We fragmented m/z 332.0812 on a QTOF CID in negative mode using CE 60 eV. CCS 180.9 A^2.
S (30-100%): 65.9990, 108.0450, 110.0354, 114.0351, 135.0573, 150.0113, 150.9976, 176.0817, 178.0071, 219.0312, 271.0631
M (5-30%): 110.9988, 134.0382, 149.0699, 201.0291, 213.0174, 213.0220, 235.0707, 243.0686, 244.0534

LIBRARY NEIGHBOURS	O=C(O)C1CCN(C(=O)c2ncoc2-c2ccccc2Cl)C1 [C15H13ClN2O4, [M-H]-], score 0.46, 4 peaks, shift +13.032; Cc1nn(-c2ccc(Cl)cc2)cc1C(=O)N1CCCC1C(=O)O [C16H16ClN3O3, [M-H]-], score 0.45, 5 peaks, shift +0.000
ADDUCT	[M-H]-
NEUTRAL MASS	333.0880
CANDIDATE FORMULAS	C16H16ClN3O3 (+1.4 ppm), C11H16ClF4N3O2 (+5.3 ppm), C11H12N9O2P (+10.0 ppm); 73 CHNOPSFCl formulas within 10 ppm
FORMULA	C16H16ClN3O3
SMILES	O=C(O)c1cc(C(=O)N2CCCCC2c2ccc(Cl)cc2)n[nH]1
